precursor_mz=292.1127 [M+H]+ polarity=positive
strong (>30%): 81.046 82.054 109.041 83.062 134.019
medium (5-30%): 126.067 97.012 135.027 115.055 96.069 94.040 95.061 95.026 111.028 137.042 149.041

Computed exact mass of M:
291.1041
What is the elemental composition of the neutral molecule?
C14H17N3O2S
Name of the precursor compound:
1-methyl-N-({4-methyl-4H,6H,7H-thieno[3,2-c]pyran-4-yl}methyl)-1H-imidazole-5-carboxamide
Assigned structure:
Cn1cncc1C(=O)NCC1(C)OCCc2sccc21
Instrument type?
Bruker timsTOF Pro 2
Which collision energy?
60 eV
